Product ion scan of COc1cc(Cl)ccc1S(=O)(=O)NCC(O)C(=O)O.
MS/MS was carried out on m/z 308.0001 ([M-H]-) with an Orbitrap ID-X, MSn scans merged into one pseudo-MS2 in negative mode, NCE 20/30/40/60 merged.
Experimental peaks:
pico m/z 61.9706, int. 7 "NOS-"
pico m/z 63.9625, int. 4 "O2S-"
pico m/z 77.9654, int. 53 "NO2S-"
pico m/z 78.9734, int. 11 "HNO2S-"
pico m/z 79.9811, int. 8 "H2NO2S-"
pico m/z 140.9986, int. 25
pico m/z 187.9578, int. 30 "C6H3ClNO2S-"
pico m/z 189.9735, int. 2 "C6H5ClNO2S-"
pico m/z 205.9683, int. 7 "C6H5ClNO3S-"
pico m/z 219.9838, int. 100 "C7H7ClNO3S-"
pico m/z 308.0004, int. 26 "C10H11ClNO6S-"
